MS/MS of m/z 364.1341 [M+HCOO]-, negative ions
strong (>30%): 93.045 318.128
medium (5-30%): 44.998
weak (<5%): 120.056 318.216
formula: C16H21N3O2S
fragments: 318.128 C16H20N3O2S-, 93.045 C5H5N2-
neutral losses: CH2O2 (formic acid from the adduct) to 318.128
smiles: Cc1cc(C)c(C)c(S(=O)(=O)N2CCc3nc[nH]c3C2)c1C
name: 5-(2,3,5,6-TETRAMETHYLBENZENESULFONYL)-1H,4H,5H,6H,7H-IMIDAZO[4,5-C]PYRIDINE
instrument: Orbitrap ID-X
collision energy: merged NCE 15/20/60
